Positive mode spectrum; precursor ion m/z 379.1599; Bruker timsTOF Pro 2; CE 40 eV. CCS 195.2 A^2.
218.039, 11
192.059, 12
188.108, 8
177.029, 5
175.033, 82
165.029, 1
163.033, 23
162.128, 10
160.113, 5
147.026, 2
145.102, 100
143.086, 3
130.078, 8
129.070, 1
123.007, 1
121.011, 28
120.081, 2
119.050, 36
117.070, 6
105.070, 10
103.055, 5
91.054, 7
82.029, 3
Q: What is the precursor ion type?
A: [M+H]+
Q: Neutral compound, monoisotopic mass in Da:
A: 378.1514
Q: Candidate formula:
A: C21H22N4OS
Q: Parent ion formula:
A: C21H23N4OS+
Q: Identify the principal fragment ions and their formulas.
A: 175.033 C9H7N2S+, 163.033 C8H7N2S+, 145.102 C11H13+
Q: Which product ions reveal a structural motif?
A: 91.054 = benzyl/tropylium
Q: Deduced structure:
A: Cc1cccc(C2CCCN2C(=O)NCc2nnc(-c3ccccc3)s2)c1
